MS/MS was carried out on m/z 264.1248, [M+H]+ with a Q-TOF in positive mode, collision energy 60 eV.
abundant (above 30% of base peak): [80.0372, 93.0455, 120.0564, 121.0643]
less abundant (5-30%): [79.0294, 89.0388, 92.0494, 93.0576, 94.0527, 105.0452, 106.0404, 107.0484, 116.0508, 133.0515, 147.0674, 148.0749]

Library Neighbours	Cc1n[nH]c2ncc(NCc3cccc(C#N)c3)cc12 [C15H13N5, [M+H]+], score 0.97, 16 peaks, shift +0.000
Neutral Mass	263.1171
Formula	C15H13N5
Fragments	148.0749 C7H8N4+, 147.0674 C7H7N4+, 133.0515 C6H5N4+, 120.0564 C6H6N3+, 116.0508 C8H6N+, 89.0388 C7H5+
Smiles	c1(C#N)ccc(CNc2cnc3[nH]nc(C)c3c2)cc1
